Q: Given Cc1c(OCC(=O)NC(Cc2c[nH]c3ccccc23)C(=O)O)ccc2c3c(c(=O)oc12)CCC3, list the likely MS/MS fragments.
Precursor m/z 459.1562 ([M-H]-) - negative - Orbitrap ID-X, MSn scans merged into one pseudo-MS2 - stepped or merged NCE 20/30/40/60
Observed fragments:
- big peaks, > 30 %: 215.0703 [C13H11O3-]
- mid-size peaks, 5–30 %: 154.0418 [C11H6O-] 169.0651 [C12H9O-] 198.0313 [C12H6O3-] 213.0548 [C13H9O3-]
- small peaks, ≤ 5 %: 171.0808 [C12H11O-] 212.0469 [C13H8O3-]
